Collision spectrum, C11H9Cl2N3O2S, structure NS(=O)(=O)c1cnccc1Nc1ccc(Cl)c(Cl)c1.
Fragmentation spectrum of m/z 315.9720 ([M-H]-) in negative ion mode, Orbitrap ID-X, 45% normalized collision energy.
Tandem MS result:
77.9648 8
92.0374 25
108.0322 49
154.9912 7
155.9988 15
158.9639 55
159.9716 7
222.9253 6
230.0114 3
234.9829 7
236.9980 9
248.9854 24
249.9932 19
252.0088 9
297.9598 6
315.9708 100
